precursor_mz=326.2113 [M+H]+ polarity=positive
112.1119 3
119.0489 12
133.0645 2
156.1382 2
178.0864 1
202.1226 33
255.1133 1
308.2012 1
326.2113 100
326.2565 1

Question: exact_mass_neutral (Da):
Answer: 325.2042
Question: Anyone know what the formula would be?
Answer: C21H27NO2
Question: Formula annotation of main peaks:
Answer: 202.1226 C13H16NO+, 119.0489 C8H7O+
Question: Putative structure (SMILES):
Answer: OC(COc1ccccc1-c1ccccc1)CN1CCCCCC1
Question: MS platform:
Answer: Orbitrap ID-X
Question: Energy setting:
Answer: NCE 20%
